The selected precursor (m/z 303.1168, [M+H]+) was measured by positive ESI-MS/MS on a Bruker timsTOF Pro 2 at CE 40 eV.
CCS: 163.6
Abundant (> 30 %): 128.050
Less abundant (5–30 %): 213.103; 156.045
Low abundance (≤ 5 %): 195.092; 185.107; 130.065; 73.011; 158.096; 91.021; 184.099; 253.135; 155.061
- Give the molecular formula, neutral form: C16H18N2O2S
- SMILES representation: CC1CN(C(=O)c2nccc3ccccc23)CC(C)S1=O
- What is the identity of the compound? 4-(isoquinoline-1-carbonyl)-2,6-dimethyl-1lambda4-thiomorpholin-1-one
